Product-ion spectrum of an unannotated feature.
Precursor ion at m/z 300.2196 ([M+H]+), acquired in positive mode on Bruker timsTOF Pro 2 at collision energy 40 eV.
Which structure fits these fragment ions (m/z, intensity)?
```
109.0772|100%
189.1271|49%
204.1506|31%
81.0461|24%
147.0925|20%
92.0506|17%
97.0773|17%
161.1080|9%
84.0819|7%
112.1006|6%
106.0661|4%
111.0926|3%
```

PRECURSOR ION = C17H26N5+
FORMULA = C17H25N5
RDBE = 8
SMILES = CCn1ccnc1CN1CCN(Cc2cccnc2)CC1C
